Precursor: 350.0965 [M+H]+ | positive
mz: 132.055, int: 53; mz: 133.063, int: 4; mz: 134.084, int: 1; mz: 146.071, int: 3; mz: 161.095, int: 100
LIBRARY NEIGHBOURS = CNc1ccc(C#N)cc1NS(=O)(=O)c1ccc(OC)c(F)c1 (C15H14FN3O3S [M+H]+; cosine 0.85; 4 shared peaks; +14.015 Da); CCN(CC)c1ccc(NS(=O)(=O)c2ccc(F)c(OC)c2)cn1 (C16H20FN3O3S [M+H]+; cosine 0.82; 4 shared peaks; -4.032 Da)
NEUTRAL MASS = 349.0896
FORMULA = C16H16FN3O3S
FRAGMENTS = 161.095 C9H11N3+, 133.063 C7H7N3+, 132.055 C7H6N3+
GROUPS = methoxy, aniline nitrogen, sulfonamide, benzene ring, imidazole, aryl fluoride
SMILES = CCn1cnc2cc(NS(=O)(=O)c3ccc(OC)c(F)c3)ccc21
INSTRUMENT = Orbitrap ID-X
COLLISION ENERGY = NCE 60
